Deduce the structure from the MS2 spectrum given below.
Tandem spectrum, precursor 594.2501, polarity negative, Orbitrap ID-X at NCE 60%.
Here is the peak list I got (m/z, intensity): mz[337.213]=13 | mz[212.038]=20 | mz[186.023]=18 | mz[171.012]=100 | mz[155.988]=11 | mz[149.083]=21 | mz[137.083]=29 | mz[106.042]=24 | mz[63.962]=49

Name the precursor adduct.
[M-H]-
Molecular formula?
C29H37N7O5S
Contained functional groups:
carboxylic acid, methoxy, aniline nitrogen, sulfonamide, benzene ring, pyridine, piperidine
What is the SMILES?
COc1ccc(S(=O)(=O)NC(CNc2nc(C)nc(N3CCC(c4ccc5c(n4)NCCC5)CC3)c2C)C(=O)O)cc1
